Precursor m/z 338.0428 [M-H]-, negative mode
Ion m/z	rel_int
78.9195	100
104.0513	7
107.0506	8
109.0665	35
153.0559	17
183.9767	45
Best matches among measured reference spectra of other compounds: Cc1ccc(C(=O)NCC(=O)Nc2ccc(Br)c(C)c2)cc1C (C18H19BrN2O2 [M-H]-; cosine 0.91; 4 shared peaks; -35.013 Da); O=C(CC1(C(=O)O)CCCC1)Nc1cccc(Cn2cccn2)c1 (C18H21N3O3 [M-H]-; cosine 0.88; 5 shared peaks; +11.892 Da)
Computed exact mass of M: 339.0470
What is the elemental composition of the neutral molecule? C15H18BrNO3
For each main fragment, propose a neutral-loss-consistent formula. 183.9767 C7H7BrN-; 109.0665 C7H9O-; 78.9195 Br-
Peaks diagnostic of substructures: 78.9195 = bromide
Translate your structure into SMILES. Cc1ccc(NC(=O)CC2(C(=O)O)CCCC2)c(Br)c1
Instrument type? Bruker timsTOF Pro 2
Which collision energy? 40 eV
Collision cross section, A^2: 172.0
